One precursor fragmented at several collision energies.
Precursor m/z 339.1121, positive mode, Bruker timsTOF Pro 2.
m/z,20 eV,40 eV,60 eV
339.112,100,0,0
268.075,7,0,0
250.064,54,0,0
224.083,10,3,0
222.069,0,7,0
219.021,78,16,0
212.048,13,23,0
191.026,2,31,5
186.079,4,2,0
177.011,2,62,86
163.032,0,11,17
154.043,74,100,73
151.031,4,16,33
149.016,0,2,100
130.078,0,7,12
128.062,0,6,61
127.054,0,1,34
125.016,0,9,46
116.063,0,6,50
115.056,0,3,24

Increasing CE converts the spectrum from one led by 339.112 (C16H20ClN2O4+) to one led by 149.016 (C9H6Cl+).
adduct	[M+H]+
formula	C16H19ClN2O4
smiles	CN(CC(=O)O)C(=O)C1CCC(=O)N(C)C1c1cccc(Cl)c1
